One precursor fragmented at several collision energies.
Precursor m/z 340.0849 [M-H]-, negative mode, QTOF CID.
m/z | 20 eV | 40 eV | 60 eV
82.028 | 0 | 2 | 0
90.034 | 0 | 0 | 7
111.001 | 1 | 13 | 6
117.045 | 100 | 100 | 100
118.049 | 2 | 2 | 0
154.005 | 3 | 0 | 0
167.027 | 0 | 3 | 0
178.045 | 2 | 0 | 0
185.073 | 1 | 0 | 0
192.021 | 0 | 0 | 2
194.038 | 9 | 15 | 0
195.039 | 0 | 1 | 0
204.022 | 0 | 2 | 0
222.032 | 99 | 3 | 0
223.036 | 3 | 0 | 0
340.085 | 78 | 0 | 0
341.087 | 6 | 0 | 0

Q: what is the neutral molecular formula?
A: C18H16ClN3O2
Q: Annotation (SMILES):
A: N#Cc1cccc(NC(=O)CCCNC(=O)c2ccc(Cl)cc2)c1
